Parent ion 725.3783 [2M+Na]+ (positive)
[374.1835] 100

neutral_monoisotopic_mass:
351.1947
Formula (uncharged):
C21H25N3O2
Key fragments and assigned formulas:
374.1835 C21H25N3NaO2+
MS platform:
Bruker timsTOF Pro 2
CE:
20/40/60 eV combined
